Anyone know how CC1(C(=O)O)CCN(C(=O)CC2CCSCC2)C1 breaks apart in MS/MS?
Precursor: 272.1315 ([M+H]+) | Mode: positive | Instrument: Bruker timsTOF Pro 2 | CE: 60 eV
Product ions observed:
65.039 = 20 C5H5+, 67.055 = 7 C5H7+, 68.050 = 4 C4H6N+, 73.011 = 5 C3H5S+, 77.038 = 3 C6H5+, 79.054 = 19 C6H7+, 81.070 = 33 C6H9+, 82.065 = 10 C5H8N+, 84.081 = 70 C5H10N+, 87.027 = 9 C4H7S+, 91.055 = 4 C7H7+, 99.027 = 100 C5H7S+, 101.023 = 6, 112.076 = 6 C6H10NO+, 115.058 = 81 C6H11S+, 117.054 = 4
Ion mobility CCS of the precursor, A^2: 161.6
